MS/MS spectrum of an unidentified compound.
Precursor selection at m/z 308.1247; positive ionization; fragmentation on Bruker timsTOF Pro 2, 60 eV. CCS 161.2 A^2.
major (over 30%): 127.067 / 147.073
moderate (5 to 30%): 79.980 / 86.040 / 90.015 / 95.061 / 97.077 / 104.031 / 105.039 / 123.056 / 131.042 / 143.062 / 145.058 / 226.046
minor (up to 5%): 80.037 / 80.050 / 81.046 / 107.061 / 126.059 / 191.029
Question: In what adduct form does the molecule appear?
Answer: [M+H]+
Question: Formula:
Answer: C12H19F2N3O2S
Question: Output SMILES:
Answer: C1(C)(C)CCCN1S(=O)(=O)c1c(C(F)F)c(C)nn1C
